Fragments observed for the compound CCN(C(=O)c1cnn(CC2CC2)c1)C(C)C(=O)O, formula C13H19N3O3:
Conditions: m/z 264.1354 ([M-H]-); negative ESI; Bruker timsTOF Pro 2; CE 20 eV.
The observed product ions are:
Strong [>30%]: 192.1145,193.1348,220.1459,264.1355
Medium [5-30%]: 121.0778,165.1039,166.0992,246.1246
CCS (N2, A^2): 165.9
